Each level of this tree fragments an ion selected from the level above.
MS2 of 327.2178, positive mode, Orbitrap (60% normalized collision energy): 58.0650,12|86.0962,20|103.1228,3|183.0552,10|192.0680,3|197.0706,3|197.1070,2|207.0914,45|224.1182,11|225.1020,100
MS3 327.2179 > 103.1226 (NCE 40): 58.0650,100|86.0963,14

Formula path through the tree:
C19H27N4O+ -(C14H12N2O)-> C5H15N2+
1. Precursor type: [M+H]+
2. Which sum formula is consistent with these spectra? C19H26N4O
3. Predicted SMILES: C(CCNC(=O)c1ccccc1-c1n[nH]c2c1CCCC2)N(C)C
